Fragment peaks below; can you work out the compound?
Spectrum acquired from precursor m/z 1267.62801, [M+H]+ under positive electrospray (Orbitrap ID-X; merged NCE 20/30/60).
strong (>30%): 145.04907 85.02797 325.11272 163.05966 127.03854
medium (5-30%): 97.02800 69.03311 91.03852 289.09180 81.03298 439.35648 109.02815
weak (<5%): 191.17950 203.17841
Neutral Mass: 1266.6245
Precursor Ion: C60H99O28+
Fragments: 325.11272 C12H21O10+; 163.05966 C6H11O5+; 145.04907 C6H9O4+; 127.03854 C6H7O3+; 97.02800 C5H5O2+; 91.03852 C3H7O3+; 85.02797 C4H5O2+; 69.03311 C4H5O+
Formula: C60H98O28
Rdbe: 12
Class: Prenol lipids
Np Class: Terpenoids / Triterpenoids
Groups: ester, alcohol, glycoside
Name: Congmunoside X
Smiles: CC1(C)CCC2(C(=O)OC3OC(CO)C(O)C(O)C3O)CCC3(C)C(=CCC4C5(C)CCC(OC6OC(CO)C(O)C(OC7OC(CO)C(O)C(OC8OC(CO)C(O)C(O)C8O)C7O)C6OC6OC(CO)C(O)C(O)C6O)C(C)(C)C5CCC43C)C2C1
Main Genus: Aralia
